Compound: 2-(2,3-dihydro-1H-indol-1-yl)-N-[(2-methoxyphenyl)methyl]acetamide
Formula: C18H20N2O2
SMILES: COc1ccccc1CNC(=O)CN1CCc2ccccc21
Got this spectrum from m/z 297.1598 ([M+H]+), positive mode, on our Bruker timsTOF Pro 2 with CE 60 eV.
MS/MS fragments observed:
65.0386:83[C5H5+] 77.0386:139[C6H5+] 79.0543:89[C6H7+] 89.0384:35[C7H5+] 90.0461:42[C7H6+] 91.0544:974[C7H7+] 93.0700:20[C7H9+] 103.0546:81[C8H7+] 105.0700:204[C8H9+] 115.0546:292[C9H7+] 117.0576:894[C8H7N+] 121.0644:26[C8H9O+] 130.0656:190[C9H8N+] 131.0727:136[C9H9N+] 132.0814:999[C9H10N+]
Collision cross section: 173.8
